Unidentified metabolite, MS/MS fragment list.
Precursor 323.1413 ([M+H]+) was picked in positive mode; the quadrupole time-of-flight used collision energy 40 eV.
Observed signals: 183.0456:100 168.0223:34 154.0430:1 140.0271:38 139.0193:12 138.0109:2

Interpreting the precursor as [M+H]+ gives M = 323.1413 - 1.0073, i.e. 322.1340 Da.
Taking C16H19FN2O4 from the 48 candidates at 10 ppm (+3.5 ppm error, RDBE 8).
Assign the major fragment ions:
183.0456 C9H8FO3+, loss of C7H12N2O
140.0271 C7H5FO2+, loss of C9H15N2O2
139.0193 C7H4FO2+, loss of C9H16N2O2
Likely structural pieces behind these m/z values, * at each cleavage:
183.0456 *C(=O)c1c(F)ccc(OC)c1OC
Hit: (4aR,7aS)-1-(6-fluoro-2,3-dimethoxybenzoyl)-octahydro-1H-pyrrolo[3,4-b]pyridin-5-one, C16H19FN2O4, N1CC2C(CCCN2C(=O)c2c(F)ccc(OC)c2OC)C1=O
